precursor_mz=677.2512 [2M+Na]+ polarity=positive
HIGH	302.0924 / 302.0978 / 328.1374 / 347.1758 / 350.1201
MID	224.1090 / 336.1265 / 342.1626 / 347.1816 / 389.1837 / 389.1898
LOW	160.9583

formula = C16H22FNO3S
precursor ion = C32H44F2N2NaO6S2+
rdbe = 6
instrument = Bruker timsTOF Pro 2
collision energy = 40 eV
ccs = 240.7
